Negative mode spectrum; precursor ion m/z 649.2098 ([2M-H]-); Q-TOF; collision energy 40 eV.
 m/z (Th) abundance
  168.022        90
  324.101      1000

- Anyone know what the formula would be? C16H20ClNO4
- What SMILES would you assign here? Cc1cc(Cl)cc(C(=O)NCC(C(=O)O)C2CCOCC2)c1
- State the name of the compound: 3-[(3-chloro-5-methylphenyl)formamido]-2-(oxan-4-yl)propanoic acid
